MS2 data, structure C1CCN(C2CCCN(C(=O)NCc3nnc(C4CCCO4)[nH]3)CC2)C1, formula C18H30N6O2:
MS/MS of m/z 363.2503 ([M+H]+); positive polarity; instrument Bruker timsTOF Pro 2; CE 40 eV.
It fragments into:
98.097 ... 100, 195.088 ... 74, 152.082 ... 24, 134.071 ... 13, 124.075 ... 11, 126.091 ... 10, 98.060 ... 7, 169.170 ... 7, 195.150 ... 7, 167.118 ... 7, 96.081 ... 6, 177.077 ... 6
